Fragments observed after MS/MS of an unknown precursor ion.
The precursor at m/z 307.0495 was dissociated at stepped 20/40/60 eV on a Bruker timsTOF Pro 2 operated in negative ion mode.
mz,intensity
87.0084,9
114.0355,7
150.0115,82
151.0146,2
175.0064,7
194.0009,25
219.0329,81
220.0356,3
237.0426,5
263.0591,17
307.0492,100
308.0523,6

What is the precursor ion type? [M-H]-
Which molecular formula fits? C14H13ClN2O4
Predicted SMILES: O=C(O)C1CN(C(=O)c2cc3cc(Cl)ccc3[nH]2)CCO1
